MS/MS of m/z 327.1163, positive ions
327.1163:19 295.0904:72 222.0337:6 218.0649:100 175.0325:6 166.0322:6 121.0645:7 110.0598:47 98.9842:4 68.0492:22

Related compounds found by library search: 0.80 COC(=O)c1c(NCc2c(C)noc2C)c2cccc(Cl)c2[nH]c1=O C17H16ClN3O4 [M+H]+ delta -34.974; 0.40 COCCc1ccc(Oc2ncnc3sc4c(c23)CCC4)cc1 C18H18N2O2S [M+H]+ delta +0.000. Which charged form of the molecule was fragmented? [M+H]+. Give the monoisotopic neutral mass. 326.1103. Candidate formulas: C9H20FN6O2PS (0.0 ppm), C9H18F4N2O6 (-3.3 ppm), C13H13F3N6O (-3.9 ppm), C13H18F4N2OS (+4.4 ppm); 31 CHNOPSFCl formulas within 5 ppm. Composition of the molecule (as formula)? C13H13F3N6O. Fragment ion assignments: 295.0904 C12H10F3N6+, 218.0649 C7H7F3N5+, 110.0598 C6H8NO+, 68.0492 C4H6N+. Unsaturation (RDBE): 9. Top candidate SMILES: Cc1noc(C)c1CN(C)c1cc(C(F)(F)F)nc2ncnn12. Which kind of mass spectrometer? Orbitrap ID-X. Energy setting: NCE 30.
